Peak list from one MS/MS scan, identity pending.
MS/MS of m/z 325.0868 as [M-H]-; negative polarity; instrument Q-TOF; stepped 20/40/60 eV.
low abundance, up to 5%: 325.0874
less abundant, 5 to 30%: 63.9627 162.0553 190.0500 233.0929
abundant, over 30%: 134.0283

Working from [M-H]-: M = 325.0868 + 1.0073 = 326.0941 Da.
Formula: C14H18N2O5S, +1.3 ppm, RDBE 7 (one of 75 candidates at 10 ppm).
Identify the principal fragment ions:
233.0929 C12H13N2O3-, loss of C2H4O2S
190.0500 C10H8NO3-, loss of C4H9NO2S
162.0553 C9H8NO2-, loss of C5H9NO3S
134.0283 C4H8NO2S-, loss of C10H9NO3
63.9627 O2S-, loss of C14H17N2O3
Give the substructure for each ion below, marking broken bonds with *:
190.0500 *C(=O)NCc1ccc2c(c1)OCCO2
162.0553 *NCc1ccc2c(c1)OCCO2
134.0283 *N1CCS(=O)(=O)CC1
Formula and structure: C14H18N2O5S; O=C(NCc1ccc2c(c1)OCCO2)N1CCS(=O)(=O)CC1
